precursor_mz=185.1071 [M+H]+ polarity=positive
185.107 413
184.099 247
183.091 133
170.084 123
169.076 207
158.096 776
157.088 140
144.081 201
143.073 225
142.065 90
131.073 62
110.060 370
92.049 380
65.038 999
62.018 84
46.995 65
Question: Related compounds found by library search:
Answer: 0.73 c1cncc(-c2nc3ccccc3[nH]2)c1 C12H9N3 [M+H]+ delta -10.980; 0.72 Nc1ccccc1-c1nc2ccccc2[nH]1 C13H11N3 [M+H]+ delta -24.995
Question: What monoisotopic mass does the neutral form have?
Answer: 184.1000
Question: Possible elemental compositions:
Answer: C12H12N2 (-1.2 ppm)
Question: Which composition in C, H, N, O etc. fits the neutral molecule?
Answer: C12H12N2
Question: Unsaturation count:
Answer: 8
Question: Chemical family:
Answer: Organoheterocyclic compounds > Pyridines and derivatives > Bipyridines and oligopyridines
Question: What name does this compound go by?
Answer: 5,5'-Dimethyl-2,2'-bipyridine
Question: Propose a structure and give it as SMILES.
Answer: Cc1ccc(-c2ccc(C)cn2)nc1
Question: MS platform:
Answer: Orbitrap ID-X
Question: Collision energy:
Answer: 60% (normalized)
